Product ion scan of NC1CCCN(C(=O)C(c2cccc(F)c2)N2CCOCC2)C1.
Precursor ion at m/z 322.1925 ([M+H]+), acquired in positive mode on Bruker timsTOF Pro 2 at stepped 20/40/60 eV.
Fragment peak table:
194.0990|100 = C11H13FNO+, 322.1933|36 = C17H25FN3O2+, 123.0612|9, 103.0551|9, 109.0456|9 = C7H6F+, 207.1305|5 = C12H16FN2+, 135.0491|4 = C8H6FN+, 150.0722|4 = C9H9FN+
Collision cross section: 174.5
